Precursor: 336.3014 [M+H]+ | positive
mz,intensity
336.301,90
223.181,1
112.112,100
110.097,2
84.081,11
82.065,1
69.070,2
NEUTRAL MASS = 335.2937
CANDIDATE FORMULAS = C20H37N3O (+1.4 ppm), C17H38FN3O2 (-2.0 ppm), C13H34FN9 (+6.0 ppm)
FORMULA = C20H37N3O
FRAGMENTS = 112.112 C7H14N+, 84.081 C5H10N+
DIAGNOSTIC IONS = 84.081 = tetrahydropyridinium (piperidine type)
SMILES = CCN1CCC(N2CCC(C(=O)NCC3(C(C)C)CC3)CC2)CC1
INSTRUMENT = Bruker timsTOF Pro 2
COLLISION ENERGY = 20/40/60 eV combined
CCS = 191.4
